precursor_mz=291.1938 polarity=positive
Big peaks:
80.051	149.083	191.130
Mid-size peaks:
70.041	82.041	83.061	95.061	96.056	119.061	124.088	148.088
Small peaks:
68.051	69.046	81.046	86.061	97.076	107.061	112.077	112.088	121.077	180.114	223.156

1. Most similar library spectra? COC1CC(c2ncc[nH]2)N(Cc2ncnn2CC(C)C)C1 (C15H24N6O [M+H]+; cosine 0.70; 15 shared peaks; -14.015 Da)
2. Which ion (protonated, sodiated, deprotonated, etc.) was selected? [M+H]+
3. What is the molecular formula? C14H22N6O
4. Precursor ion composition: C14H23N6O+
5. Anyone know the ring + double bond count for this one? 7
6. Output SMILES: CCCn1ncnc1CN1CC(OC)CC1c1ncc[nH]1
7. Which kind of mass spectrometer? Bruker timsTOF Pro 2
8. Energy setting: 40 eV
9. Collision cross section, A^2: 168.4
